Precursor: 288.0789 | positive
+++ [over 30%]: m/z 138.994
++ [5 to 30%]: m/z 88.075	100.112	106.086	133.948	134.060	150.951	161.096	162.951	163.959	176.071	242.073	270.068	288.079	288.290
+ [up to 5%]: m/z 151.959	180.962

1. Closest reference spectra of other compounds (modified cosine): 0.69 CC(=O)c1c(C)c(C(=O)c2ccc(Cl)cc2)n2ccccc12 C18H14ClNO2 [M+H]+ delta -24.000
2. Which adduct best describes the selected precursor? [M+H]+
3. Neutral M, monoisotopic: 287.0713
4. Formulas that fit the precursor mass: C9H13F4N3OS (+0.3 ppm), C16H14ClNO2 (+1.1 ppm), C6H12ClF2N7O2 (+2.5 ppm), C11H15Cl2N5 (+4.1 ppm), C8H12F3N3O5 (-4.5 ppm); 18 CHNOPSFCl formulas within 5 ppm
5. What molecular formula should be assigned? C16H14ClNO2
6. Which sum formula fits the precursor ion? C16H15ClNO2+
7. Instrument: Orbitrap ID-X
8. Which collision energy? NCE 30
